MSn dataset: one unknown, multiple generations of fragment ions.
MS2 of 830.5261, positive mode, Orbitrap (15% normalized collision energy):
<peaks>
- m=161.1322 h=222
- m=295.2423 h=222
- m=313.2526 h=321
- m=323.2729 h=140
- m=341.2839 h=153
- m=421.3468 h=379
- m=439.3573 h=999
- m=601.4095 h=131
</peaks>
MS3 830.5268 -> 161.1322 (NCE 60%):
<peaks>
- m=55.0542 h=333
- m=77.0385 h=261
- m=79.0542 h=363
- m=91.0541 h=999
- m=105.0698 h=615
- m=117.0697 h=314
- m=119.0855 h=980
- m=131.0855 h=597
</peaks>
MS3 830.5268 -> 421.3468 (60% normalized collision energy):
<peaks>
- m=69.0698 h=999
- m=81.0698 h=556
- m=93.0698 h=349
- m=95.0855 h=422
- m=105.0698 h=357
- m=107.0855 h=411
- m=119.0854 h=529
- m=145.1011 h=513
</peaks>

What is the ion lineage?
C43H76NO14+ -(C31H59NO14)-> C12H17+
C43H76NO14+ -(C13H31NO13)-> C30H45O+
Adduct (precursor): [M+NH4]+
What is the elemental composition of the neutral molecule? C43H72O14
Name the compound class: Steroids and steroid derivatives / Steroidal glycosides
Propose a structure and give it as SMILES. COC1C=C2C(CCC(OC3OC(CO)C(O)C(O)C3O)C2(C)C)C2(C)CCC3(C)C(C(C)C(O)C(C=C(C)C)OC4OC(CO)C(O)C(O)C4O)CCC3(C)C12
Putative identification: Karaviloside V
Organisms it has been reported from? Momordica charantia
